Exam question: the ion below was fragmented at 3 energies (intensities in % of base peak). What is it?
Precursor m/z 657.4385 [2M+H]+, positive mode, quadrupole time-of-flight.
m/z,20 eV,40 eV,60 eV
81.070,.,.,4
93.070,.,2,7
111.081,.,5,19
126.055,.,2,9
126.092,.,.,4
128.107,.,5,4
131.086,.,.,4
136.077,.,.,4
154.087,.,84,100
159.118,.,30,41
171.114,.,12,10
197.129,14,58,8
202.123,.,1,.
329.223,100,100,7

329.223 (C20H29N2O2+) is most intense at low collision energy but is overtaken by 154.087 (C8H12NO2+) at high collision energy.
Question: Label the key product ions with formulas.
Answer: 329.223 C20H29N2O2+, 197.129 C10H17N2O2+, 171.114 C8H15N2O2+, 159.118 C12H15+, 154.087 C8H12NO2+, 111.081 C7H11O+
Question: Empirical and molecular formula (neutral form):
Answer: C20H28N2O2
Question: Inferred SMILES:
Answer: C1C(c2cccc(C)c2)C1C(C)NC(=O)N1CCC2(CCOC2)C1
